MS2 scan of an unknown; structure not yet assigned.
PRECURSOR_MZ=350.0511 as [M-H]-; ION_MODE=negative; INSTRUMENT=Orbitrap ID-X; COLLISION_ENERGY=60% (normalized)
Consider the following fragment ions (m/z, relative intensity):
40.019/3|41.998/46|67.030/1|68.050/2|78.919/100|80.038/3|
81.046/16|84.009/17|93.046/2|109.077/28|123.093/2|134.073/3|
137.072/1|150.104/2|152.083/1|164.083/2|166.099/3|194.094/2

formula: C15H18BrN3O2
smiles: CCCc1cc(C(=O)NCC(O)c2cccc(Br)c2)n[nH]1
